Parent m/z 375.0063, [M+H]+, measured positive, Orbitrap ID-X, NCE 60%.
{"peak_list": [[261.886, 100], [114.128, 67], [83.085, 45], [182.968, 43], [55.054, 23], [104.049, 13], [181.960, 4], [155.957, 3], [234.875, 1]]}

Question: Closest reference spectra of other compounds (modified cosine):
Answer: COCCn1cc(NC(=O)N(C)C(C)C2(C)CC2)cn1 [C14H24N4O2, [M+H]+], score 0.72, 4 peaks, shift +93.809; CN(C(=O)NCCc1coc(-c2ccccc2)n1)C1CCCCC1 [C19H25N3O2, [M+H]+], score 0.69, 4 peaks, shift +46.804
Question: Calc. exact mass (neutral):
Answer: 373.9993
Question: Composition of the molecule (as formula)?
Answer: C14H20Br2N2
Question: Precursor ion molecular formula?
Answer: C14H21Br2N2+
Question: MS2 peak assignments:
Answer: 261.886 C7H6Br2N+; 182.968 C7H6BrN+; 181.960 C7H5BrN+; 114.128 C7H16N+; 83.085 C6H11+; 55.054 C4H7+
Question: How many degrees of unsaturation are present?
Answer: 5
Question: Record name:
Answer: bromhexine
Question: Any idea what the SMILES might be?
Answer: CN(Cc1cc(Br)cc(Br)c1N)C1CCCCC1
